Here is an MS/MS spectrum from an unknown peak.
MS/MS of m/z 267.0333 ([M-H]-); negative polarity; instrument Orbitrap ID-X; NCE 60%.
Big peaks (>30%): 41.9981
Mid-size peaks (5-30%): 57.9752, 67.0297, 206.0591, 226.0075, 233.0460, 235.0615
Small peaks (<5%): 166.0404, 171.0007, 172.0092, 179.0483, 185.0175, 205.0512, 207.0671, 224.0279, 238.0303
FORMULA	C13H8N4OS
SMILES	O=C1Nc2ccc3ncsc3c2C1=Cc1cnc[nH]1
